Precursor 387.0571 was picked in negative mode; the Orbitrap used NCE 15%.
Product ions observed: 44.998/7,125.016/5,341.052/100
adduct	[M+HCOO]-
formula	C18H15ClN2OS
fragments	341.052 C18H14ClN2OS-, 125.016 C7H6Cl-
groups	amide; benzene ring; thiazole; aryl chloride
smiles	Cc1nc(-c2cccc(NC(=O)Cc3ccc(Cl)cc3)c2)cs1
